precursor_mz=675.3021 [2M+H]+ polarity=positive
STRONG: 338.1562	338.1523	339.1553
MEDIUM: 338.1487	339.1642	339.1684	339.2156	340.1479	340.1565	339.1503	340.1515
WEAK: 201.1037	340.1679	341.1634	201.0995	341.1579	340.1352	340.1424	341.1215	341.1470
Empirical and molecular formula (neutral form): C16H23N3O3S
Molecular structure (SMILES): CCCCS(=O)(=O)NC(c1ccc(OC)cc1)c1nccn1C
Give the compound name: N-[(4-methoxyphenyl)(1-methyl-1H-imidazol-2-yl)methyl]butane-1-sulfonamide
MS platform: Bruker timsTOF Pro 2
CE: 20 eV
